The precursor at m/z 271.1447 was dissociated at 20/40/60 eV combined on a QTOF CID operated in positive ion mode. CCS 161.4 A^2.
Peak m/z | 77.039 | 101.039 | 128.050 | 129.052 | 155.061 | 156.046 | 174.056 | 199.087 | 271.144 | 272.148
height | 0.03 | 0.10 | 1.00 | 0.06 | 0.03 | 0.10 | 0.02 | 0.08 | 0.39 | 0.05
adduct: [M+H]+
neutral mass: 270.1368
formula: C16H18N2O2
fragments: 199.087 C12H11N2O+, 156.046 C10H6NO+, 155.061 C10H7N2+, 128.050 C9H6N+
smiles: c1cccc2c(C(=O)N3CCOCC3CC)nccc12
